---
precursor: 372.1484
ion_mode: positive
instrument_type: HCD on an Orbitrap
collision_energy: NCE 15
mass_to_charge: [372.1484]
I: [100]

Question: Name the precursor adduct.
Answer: [M+H]+
Question: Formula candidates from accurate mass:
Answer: C18H21N5O2S (-1.3 ppm), C12H24Cl2FN7O (+2.1 ppm), C17H26Cl2F3N (+4.5 ppm); 37 CHNOPSFCl formulas within 5 ppm
Question: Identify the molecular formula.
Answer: C18H21N5O2S
